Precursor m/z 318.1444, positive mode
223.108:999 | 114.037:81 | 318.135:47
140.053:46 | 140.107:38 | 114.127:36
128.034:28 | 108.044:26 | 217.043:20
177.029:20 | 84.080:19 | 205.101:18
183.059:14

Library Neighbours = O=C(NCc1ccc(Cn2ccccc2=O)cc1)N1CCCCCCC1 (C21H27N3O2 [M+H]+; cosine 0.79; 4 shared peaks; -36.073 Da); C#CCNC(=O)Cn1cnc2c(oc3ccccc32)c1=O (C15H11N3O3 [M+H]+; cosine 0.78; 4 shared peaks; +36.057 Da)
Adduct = [M+H]+
Candidate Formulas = C12H23F3NO3P (+1.1 ppm), C16H19N3O4 (-1.4 ppm), C7H18F3N9S (+4.2 ppm), C11H22F3N3O2S (-4.3 ppm); 20 CHNOPSFCl formulas within 5 ppm
Formula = C16H19N3O4
Fragments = 223.108 C11H15N2O3+
Smiles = c1ncccc1OCC1CC(OC)CN1C(=O)c1cc(C)on1
Instrument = Orbitrap ID-X
Collision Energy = NCE 30
